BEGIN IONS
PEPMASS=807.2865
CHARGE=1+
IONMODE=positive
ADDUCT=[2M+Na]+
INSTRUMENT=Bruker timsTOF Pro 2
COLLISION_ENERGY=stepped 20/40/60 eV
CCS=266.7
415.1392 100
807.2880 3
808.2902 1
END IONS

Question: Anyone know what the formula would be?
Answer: C21H20N4O4
